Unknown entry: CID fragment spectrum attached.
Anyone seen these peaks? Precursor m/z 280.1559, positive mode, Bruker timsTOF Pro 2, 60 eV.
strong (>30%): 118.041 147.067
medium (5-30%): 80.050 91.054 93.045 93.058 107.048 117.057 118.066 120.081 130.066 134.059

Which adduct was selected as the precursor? [M+H]+. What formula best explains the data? C16H17N5. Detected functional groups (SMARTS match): aniline nitrogen, pyridine, piperidine, pyrimidine. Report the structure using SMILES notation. c1cc(C2CCN(c3ncnc4[nH]ccc34)CC2)ccn1.
